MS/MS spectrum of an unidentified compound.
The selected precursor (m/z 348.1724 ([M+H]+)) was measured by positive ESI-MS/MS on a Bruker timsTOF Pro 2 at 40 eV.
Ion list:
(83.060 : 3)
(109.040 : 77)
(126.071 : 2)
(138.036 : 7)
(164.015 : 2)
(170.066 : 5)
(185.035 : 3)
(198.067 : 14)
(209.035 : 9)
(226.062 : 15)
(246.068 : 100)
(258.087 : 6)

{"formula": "C18H22FN3O3", "smiles": "CCC(CC)n1ncc(C(=O)Nc2cccc(C(=O)OC)c2F)c1C", "name": "methyl 2-fluoro-3-[5-methyl-1-(pentan-3-yl)-1H-pyrazole-4-amido]benzoate"}
